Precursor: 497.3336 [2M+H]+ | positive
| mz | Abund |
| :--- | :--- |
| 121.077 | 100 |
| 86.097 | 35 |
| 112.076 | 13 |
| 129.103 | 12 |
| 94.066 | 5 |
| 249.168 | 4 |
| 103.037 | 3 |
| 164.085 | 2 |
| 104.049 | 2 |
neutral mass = 248.1637
formula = C13H20N4O
smiles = CC1CCCN1C(=O)NC1CCc2cn[nH]c2C1
instrument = Bruker timsTOF Pro 2
collision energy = 60 eV
ccs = 223.0
